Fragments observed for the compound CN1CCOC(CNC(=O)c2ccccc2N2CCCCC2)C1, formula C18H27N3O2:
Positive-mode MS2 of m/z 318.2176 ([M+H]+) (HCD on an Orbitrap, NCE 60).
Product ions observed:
Abundant: m/z 132.081 / 160.076 / 170.097 / 188.107
Less abundant: m/z 55.054 / 82.065 / 105.034 / 117.057 / 118.065 / 130.065 / 132.045 / 134.060 / 143.086 / 146.060 / 155.073 / 168.081
